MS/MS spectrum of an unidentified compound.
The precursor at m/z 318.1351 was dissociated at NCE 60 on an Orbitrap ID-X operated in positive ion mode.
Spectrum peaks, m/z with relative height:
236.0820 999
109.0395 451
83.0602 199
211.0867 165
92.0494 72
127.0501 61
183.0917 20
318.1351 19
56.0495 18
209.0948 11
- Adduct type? [M+H]+
- State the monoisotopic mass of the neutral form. 317.1277
- Fragment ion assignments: 236.0820 C14H10N3O+; 109.0395 C5H5N2O+; 92.0494 C6H6N+; 83.0602 C4H7N2+
- How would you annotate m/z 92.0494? C6H6N+
- Going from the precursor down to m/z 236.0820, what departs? C4H6N2
- Assigned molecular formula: C18H15N5O
- Note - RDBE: 14
- Which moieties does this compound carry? amide; benzene ring; imidazole; pyrazole
- Give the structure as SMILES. Cn1ccc(C(=O)Nc2ccc(-c3nc4ccccc4[nH]3)cc2)n1
